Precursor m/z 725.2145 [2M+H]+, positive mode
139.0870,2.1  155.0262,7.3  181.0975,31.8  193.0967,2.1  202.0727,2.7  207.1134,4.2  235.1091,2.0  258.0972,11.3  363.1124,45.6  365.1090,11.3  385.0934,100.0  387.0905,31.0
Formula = C18H19ClN2O4
Smiles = COc1ccc(NC(C)=O)cc1NC(=O)C(C)Oc1cccc(Cl)c1
Instrument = Bruker timsTOF Pro 2
Collision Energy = 20/40/60 eV combined
Ccs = 252.7
